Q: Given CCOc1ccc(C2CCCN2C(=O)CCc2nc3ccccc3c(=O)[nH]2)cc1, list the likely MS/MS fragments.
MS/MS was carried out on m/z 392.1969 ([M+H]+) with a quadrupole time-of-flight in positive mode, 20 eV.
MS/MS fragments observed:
major [> 30 %]	192.1392 [C12H18NO+] 201.0668 [C11H9N2O2+] 392.1978 [C23H26N3O3+]
moderate [5–30 %]	175.1126 [C12H15O+]
